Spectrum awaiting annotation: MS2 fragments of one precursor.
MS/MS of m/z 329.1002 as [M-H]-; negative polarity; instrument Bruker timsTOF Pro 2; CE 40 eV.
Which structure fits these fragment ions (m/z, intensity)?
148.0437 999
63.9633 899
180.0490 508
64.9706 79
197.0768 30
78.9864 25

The [M-H]- assignment implies a neutral mass of 329.1002 + 1.0073 = 330.1075 Da.
We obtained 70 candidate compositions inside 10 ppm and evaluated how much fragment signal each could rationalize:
C14H22N2O3S2 +0.9 ppm, 100%
C11H23FN2O4S2 -2.6 ppm, 80%
C9H17F3N6O2S -3.3 ppm, 100%
C8H23N6O2PS2 +4.0 ppm, 100%
C10H21F2N4O2PS -4.9 ppm, 100%
Coverage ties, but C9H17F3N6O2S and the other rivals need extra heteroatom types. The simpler C14H22N2O3S2 is right (+0.9 ppm; RDBE 5).
Candidate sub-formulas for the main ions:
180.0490 C9H10NOS-, loss of C5H11NO2S
148.0437 C5H10NO2S-, loss of C9H11NOS
64.9706 HO2S-, loss of C14H20N2OS
63.9633 O2S-, loss of C14H21N2OS
Fragmentation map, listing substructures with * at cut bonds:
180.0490 *C(=O)NCC(C)(C)c1cccs1
148.0437 *N1CCS(=O)(=O)C(C)C1
The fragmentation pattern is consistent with CC1CN(C(=O)NCC(C)(C)c2cccs2)CCS1(=O)=O, formula C14H22N2O3S2.
